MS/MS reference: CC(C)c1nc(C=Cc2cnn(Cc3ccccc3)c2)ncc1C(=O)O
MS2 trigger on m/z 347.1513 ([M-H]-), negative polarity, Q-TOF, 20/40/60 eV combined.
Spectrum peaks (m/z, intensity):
170.0600 (34), 183.0679 (167, C10H7N4-), 261.1138 (67, C16H13N4-), 275.1298 (883, C17H15N4-), 303.1609 (999, C19H19N4-), 347.1505 (96, C20H19N4O2-)
